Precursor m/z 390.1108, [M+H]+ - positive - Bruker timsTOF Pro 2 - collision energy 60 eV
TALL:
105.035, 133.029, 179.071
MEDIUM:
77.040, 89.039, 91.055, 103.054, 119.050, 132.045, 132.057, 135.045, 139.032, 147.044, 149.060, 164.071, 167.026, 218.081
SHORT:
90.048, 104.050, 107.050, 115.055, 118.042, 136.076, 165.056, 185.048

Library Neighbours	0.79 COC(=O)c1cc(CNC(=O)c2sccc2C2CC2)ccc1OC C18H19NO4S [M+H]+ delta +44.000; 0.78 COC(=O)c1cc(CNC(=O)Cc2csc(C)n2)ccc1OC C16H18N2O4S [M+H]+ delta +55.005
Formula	C20H20ClNO5
Fragments	179.071 C10H11O3+, 133.029 C8H5O2+, 105.035 C7H5O+
Diagnostic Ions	135.045 = methylenedioxybenzyl or methoxybenzoyl; 105.035 = benzoyl; 91.055 = benzyl/tropylium; 77.040 = phenyl
Name	methyl 5-{[(6-chloro-3,4-dihydro-2H-1-benzopyran-3-yl)formamido]methyl}-2-methoxybenzoate
Smiles	COC(=O)c1cc(CNC(=O)C2COc3ccc(Cl)cc3C2)ccc1OC
